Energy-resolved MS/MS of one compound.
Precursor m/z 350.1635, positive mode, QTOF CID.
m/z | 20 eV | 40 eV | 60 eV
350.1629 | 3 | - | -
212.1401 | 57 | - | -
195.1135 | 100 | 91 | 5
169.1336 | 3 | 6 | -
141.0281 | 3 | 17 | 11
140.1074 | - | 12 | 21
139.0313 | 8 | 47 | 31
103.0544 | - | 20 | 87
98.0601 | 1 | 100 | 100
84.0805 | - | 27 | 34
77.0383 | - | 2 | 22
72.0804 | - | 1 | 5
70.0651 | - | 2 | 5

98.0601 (C5H8NO+) becomes the base peak at high energy, while 195.1135 (C10H15N2O2+) holds that role at low energy.
In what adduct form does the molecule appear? [M+H]+. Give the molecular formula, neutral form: C18H24ClN3O2. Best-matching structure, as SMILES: CC(NC(=O)N1CCC(C(=O)N2CCCC2)C1)c1ccc(Cl)cc1.
